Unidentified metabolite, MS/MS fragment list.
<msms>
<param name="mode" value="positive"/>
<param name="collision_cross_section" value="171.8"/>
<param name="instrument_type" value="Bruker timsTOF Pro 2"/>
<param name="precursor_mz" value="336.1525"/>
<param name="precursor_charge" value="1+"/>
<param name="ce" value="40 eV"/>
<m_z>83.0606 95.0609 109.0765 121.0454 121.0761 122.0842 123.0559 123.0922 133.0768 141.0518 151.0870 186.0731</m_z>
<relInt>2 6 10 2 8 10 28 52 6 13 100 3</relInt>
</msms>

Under [M+H]+, neutral M equals 336.1525 - 1.0073 = 335.1452 Da.
Elemental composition C17H19F2N3O2 (+2.1 ppm, RDBE 9), picked from 45 formulas within 10 ppm.
So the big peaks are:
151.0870 C8H11N2O+, loss of C9H9F2NO
141.0518 C8H7F2+, loss of C9H13N3O2
123.0922 C7H11N2+, loss of C10H9F2NO2
122.0842 C7H10N2+, loss of C10H10F2NO2
109.0765 C6H9N2+, loss of C11H11F2NO2
Annotated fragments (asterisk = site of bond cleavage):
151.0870 *C1(c2nc(C)c[nH]2)CCOC1
141.0518 *CCc1cc(F)ccc1F
Answer: C17H19F2N3O2, Cc1c[nH]c(C2(NC(=O)CCc3cc(F)ccc3F)CCOC2)n1
